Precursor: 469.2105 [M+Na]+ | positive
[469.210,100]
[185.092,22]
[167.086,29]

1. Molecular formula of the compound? C27H30N2O4
2. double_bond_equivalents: 14
3. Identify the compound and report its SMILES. CCOC(=O)C12CCCC=C1N(Cc1ccc(-c3ccccc3)cc1)C(=O)C2CC(=O)NC
4. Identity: Fumarate hydratase-IN-1
5. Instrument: Orbitrap ID-X
6. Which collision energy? NCE 20
